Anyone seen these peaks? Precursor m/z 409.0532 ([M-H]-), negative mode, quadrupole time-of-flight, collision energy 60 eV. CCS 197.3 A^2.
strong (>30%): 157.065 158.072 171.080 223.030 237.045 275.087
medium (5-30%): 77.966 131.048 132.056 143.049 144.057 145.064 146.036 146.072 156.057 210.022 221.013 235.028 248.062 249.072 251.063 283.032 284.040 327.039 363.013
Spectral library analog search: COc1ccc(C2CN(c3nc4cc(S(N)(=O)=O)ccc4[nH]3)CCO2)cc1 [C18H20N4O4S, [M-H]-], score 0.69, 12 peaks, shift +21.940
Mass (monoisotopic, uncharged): 410.0616
Empirical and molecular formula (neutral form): C17H16ClFN4O3S
Putative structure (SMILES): NS(=O)(=O)c1ccc2[nH]c(N3CCOC(c4ccc(F)cc4Cl)C3)nc2c1
Chemical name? 2-[2-(2-chloro-4-fluorophenyl)morpholin-4-yl]-1H-1,3-benzodiazole-5-sulfonamide
